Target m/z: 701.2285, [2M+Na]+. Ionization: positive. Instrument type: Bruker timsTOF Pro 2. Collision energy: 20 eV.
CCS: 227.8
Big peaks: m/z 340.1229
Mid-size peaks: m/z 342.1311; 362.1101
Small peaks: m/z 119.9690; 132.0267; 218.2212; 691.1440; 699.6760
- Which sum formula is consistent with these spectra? C16H16F3N3O2
